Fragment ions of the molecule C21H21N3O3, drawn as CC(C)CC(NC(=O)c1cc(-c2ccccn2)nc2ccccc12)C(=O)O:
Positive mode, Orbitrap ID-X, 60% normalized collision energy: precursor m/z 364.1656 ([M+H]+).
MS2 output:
205.0756 ... 100, 206.0835 ... 28, 207.0913 ... 17, 221.1072 ... 2, 223.0864 ... 2, 233.0706 ... 7, 238.0733 ... 2, 248.1177 ... 8, 250.0969 ... 13, 251.0810 ... 3, 290.1651 ... 3, 318.1601 ... 2
